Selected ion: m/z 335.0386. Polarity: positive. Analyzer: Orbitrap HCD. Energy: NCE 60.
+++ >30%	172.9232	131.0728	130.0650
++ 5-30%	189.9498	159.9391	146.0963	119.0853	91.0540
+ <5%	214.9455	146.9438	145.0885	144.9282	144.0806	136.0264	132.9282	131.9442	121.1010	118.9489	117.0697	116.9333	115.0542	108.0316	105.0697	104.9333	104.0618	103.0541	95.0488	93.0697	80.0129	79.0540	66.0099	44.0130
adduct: [M+H]+
formula: C15H15BrN2O2
smiles: Cc1cc(C)c(C=NNC(=O)c2ccc(Br)o2)c(C)c1
name: 5-bromo-N'-(mesitylmethylene)-2-furohydrazide
